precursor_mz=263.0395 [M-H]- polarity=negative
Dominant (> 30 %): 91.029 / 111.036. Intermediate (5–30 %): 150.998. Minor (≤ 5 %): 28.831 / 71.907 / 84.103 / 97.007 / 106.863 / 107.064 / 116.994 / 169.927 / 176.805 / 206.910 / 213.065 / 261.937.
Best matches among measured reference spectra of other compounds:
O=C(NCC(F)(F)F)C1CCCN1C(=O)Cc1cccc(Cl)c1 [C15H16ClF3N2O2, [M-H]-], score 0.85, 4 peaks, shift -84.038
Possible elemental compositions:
C13H10ClFN2O (+0.8 ppm), C11H6F2N4O2 (+3.4 ppm), C11H15ClFO2P (-5.5 ppm), C8H12F4O3S (+9.3 ppm); 37 CHNOPSFCl formulas within 10 ppm
Molecular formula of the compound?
C13H10ClFN2O
Present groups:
amide, benzene ring, pyridine, aryl fluoride, aryl chloride
Inferred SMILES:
O=C(Cc1cccc(Cl)c1)Nc1ccncc1F
Identity:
2-(3-chlorophenyl)-N-(3-fluoropyridin-4-yl)acetamide
Instrument:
Bruker timsTOF Pro 2
Energy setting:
60 eV
Collision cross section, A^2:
158.8
